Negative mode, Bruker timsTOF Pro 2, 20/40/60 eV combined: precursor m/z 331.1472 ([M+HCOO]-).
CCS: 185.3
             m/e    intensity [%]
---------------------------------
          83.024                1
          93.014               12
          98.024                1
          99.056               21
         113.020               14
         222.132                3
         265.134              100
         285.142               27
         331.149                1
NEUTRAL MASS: 286.1493
PRECURSOR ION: C15H21F2N2O4-
FRAGMENTS: 285.142 C14H19F2N2O2-; 265.134 C14H18FN2O2-; 113.020 C6H3F2-; 99.056 C4H7N2O-; 93.014 C6H2F-
NEUTRAL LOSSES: CH2O2 (formic acid from the adduct) to 285.142
FORMULA: C14H20F2N2O2
RDBE: 5
GROUPS: alcohol; urea; benzene ring; aryl fluoride
SMILES: CC(O)CNC(=O)NC(c1ccc(F)cc1F)C(C)C
